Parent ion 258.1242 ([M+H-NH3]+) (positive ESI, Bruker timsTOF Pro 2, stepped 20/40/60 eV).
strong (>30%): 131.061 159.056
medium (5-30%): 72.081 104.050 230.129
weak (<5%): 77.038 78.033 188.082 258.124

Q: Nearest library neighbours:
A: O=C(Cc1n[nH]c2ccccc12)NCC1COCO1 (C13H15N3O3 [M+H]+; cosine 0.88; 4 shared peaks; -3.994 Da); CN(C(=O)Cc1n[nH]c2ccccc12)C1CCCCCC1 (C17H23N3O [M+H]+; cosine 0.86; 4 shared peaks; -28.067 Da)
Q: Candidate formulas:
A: C9H21F3N4S (-1.6 ppm), C14H18N4O2 (+1.8 ppm), C11H19FN4O3 (-2.4 ppm), C11H22ClF3N2 (+4.1 ppm), C12H23N2O3P (-4.2 ppm); 12 CHNOPSFCl formulas within 10 ppm
Q: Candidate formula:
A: C14H18N4O2
Q: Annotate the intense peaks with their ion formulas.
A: 230.129 C13H16N3O+; 188.082 C10H10N3O+; 159.056 C9H7N2O+; 131.061 C8H7N2+; 72.081 C4H10N+
Q: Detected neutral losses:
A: CO (carbon monoxide) to 230.129
Q: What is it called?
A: 2,2-dimethyl-3-(2-{1H-pyrrolo[2,3-b]pyridin-3-yl}acetamido)propanamide
Q: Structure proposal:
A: CC(C)(CNC(=O)Cc1c[nH]c2ncccc12)C(N)=O
